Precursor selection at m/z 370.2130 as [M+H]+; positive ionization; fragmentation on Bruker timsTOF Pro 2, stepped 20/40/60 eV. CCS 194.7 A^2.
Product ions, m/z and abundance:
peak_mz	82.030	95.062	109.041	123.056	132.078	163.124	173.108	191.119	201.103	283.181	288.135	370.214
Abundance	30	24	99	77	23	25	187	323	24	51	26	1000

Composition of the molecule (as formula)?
C21H27N3O3
2D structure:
Cn1cc(C(=O)N2CCOC(c3cccc(O)c3)C2)c(C2CCCCC2)n1
